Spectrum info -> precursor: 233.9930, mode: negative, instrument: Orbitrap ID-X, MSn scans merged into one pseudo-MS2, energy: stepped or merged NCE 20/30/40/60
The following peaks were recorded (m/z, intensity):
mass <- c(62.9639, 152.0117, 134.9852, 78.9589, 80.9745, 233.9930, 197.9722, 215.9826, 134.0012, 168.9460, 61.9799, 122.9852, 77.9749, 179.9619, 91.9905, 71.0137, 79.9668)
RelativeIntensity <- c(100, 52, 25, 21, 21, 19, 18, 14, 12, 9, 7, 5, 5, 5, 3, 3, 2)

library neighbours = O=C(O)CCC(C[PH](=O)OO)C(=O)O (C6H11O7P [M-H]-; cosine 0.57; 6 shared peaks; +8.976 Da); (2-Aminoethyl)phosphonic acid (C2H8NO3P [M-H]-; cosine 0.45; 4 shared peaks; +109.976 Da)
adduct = [M-H]-
formula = C3H11NO7P2
neutral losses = H2O (water) to 215.9826; H4O2 (two waters) to 197.9722
class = Bisphosphonates
groups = alcohol; primary amine
smiles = OC(CCN)(P(=O)(O)O)P(=O)(O)O
name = Pamidronic acid
